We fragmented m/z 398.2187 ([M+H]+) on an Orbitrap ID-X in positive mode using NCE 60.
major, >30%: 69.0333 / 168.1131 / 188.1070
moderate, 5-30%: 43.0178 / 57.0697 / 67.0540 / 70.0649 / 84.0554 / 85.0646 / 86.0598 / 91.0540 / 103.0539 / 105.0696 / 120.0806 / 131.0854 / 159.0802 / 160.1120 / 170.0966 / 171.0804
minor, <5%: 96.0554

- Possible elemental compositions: C21H27N5O3 (+0.1 ppm), C13H29ClFN9O2 (-0.6 ppm), C13H31N7O5S (+1.7 ppm), C16H30F3N5OS (-2.2 ppm), C18H34ClF2N3S (-4.0 ppm); 26 CHNOPSFCl formulas within 5 ppm
- MolecularFormula: C21H27N5O3
- formula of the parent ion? C21H28N5O3+
- Neutral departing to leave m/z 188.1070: C9H14N4O2
- What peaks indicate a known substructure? 91.0540 = benzyl/tropylium
- Putative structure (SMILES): O=C(Nc1cnn(CC2CCCO2)c1)NC(CN1CCCC1=O)c1ccccc1
